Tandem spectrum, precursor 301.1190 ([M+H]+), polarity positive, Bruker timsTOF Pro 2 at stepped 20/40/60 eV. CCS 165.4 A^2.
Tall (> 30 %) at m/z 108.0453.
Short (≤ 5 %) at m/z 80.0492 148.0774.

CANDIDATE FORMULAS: C9H22ClN4O3P (-0.3 ppm), C16H16N2O4 (+2.4 ppm), C14H18F2N2OS (+3.1 ppm), C8H20N4O6S (+4.6 ppm); 42 CHNOPSFCl formulas within 10 ppm
FORMULA: C16H16N2O4
FRAGMENTS: 108.0453 C6H6NO+; 80.0492 C5H6N+
SMILES: Cn1ccc(C(=O)N2CCOc3ccccc3C2C(=O)O)c1
